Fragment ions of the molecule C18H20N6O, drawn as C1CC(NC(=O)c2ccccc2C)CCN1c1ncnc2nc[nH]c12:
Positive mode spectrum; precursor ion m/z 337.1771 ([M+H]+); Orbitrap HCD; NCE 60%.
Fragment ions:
65.0385 / 3 [C5H5+]
91.0541 / 73 [C7H7+]
107.0490 / 4 [C7H7O+]
109.0648 / 19
119.0491 / 100 [C8H7O+]
148.0618 / 26 [C6H6N5+]
174.0777 / 8 [C8H8N5+]
202.1090 / 3 [C10H12N5+]
